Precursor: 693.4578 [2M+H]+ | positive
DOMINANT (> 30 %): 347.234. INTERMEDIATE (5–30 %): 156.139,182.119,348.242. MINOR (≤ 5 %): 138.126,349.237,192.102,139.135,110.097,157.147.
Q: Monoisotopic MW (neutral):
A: 346.2256
Q: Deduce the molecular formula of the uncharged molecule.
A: C20H30N2O3
Q: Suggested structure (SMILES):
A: CCOc1ccccc1CCNC(=O)N1CCC(C2CCCO2)CC1
Q: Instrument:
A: Bruker timsTOF Pro 2
Q: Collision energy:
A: 40 eV
Q: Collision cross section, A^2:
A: 269.5
